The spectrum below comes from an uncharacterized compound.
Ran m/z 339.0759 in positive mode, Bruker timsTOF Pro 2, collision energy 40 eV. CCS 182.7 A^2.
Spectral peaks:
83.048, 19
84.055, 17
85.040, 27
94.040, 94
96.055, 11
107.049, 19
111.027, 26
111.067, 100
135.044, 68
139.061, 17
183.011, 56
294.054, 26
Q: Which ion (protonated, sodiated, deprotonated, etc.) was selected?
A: [M+H]+
Q: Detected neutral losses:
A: CH3NO (formamide (or NH3 + CO)) to 294.054
Q: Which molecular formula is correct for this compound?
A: C13H14N4O5S
Q: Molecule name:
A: 4-{[1-(carbamoylmethyl)-1H-pyrazol-4-yl]sulfamoyl}-3-methylbenzoic acid
Q: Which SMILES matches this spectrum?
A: Cc1cc(C(=O)O)ccc1S(=O)(=O)Nc1cnn(CC(N)=O)c1
